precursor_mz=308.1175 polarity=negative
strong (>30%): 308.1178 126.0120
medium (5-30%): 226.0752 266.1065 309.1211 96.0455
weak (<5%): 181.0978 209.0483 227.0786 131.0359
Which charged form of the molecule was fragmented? [M-H]-. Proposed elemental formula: C15H20ClN3O2. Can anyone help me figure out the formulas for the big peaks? 266.1065 C13H17ClN3O-, 226.0752 C10H13ClN3O-, 126.0120 C6H5ClN-, 96.0455 C5H6NO-. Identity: N-(3-chlorophenyl)-2-(7,7-dimethyl-5-oxo-1,4-diazepan-1-yl)acetamide. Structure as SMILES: C(C(=O)Nc1cccc(Cl)c1)N1CCNC(=O)CC1(C)C. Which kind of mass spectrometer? Bruker timsTOF Pro 2. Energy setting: 20/40/60 eV combined. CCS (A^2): 174.8.
